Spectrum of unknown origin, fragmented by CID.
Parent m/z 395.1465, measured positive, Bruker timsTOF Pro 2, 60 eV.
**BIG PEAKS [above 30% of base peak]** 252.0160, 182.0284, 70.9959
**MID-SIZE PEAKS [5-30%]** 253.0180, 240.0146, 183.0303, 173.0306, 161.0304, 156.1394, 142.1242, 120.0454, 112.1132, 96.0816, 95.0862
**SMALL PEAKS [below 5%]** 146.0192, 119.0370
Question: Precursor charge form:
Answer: [M+H]+
Question: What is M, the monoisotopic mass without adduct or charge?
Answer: 394.1385
Question: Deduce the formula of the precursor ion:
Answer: C19H27N2O3S2+
Question: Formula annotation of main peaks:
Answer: 252.0160 C11H10NO2S2+; 161.0304 C9H7NS+; 156.1394 C9H18NO+; 112.1132 C7H14N+; 96.0816 C6H10N+
Question: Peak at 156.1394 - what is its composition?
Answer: C9H18NO+
Question: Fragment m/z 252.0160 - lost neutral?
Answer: C8H17NO
Question: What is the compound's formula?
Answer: C19H26N2O3S2
Question: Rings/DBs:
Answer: 8
Question: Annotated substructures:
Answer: alcohol; tertiary amine; benzene ring; pyrrolidine; thiazole
Question: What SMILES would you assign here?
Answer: CCCC1(CO)CCN(Cc2csc(-c3ccc(S(C)(=O)=O)cc3)n2)C1
Question: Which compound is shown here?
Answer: (1-{[2-(4-methanesulfonylphenyl)-1,3-thiazol-4-yl]methyl}-3-propylpyrrolidin-3-yl)methanol
